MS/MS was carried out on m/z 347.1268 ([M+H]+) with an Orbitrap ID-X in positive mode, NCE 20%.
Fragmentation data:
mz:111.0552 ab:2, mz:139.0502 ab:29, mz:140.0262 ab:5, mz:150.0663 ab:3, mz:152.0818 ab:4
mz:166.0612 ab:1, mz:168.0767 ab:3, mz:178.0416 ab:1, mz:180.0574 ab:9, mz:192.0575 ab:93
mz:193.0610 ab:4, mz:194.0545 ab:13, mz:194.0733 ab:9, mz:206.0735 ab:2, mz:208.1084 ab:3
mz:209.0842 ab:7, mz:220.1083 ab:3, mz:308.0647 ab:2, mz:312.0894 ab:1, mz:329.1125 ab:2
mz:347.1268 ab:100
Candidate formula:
C17H19ClN4O2
Annotated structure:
COc1nccc(C(=O)NCC2CCN(c3ccc(Cl)cc3)C2)n1
